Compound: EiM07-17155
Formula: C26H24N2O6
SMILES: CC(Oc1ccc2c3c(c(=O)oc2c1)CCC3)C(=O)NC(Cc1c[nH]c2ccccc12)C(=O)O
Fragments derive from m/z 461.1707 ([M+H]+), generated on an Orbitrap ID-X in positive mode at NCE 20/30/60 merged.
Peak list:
m, 5-30%: 185.1070 203.0697
s, >30%: 130.0648 146.0595 158.0832 159.0913 170.0596 188.0703 201.0902 214.1099 229.0855 415.1649
